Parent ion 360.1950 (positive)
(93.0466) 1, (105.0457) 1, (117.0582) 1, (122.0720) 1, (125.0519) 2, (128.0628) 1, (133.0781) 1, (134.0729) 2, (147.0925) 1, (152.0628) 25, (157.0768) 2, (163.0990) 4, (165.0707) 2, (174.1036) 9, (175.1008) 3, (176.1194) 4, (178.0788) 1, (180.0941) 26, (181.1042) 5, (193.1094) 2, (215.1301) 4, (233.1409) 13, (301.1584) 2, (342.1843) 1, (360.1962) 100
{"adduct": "[M+H]+", "candidate_formulas": "C14H31F2N3OS2 (+0.2 ppm), C16H26F5NO2 (-1.8 ppm), C17H22FN7O (+2.1 ppm), C12H31ClN5O3P (+6.7 ppm), C19H31ClFNS (+7.6 ppm); 48 CHNOPSFCl formulas within 10 ppm", "formula": "C17H22FN7O", "groups": "amide; pyrrolidine; pyrimidine; aryl fluoride", "smiles": "CNC(=O)c1nc(C)c(C)c(N2CCC(Nc3ncnc(C)c3F)C2)n1", "instrument": "Bruker timsTOF Pro 2", "collision_energy": "20/40/60 eV combined", "ccs": "190.2"}
